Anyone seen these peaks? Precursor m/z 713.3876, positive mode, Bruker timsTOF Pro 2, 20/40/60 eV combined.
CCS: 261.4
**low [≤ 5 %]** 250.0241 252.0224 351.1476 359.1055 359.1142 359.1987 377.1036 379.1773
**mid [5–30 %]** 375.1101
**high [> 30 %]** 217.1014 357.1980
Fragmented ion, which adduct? [2M+H]+
Neutral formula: C24H24N2O
Determine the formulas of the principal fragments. 357.1980 C24H25N2O+; 217.1014 C17H13+
Compound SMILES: O=C(NC(c1ccccc1)c1cccc2ccccc12)C1CC12CCNC2
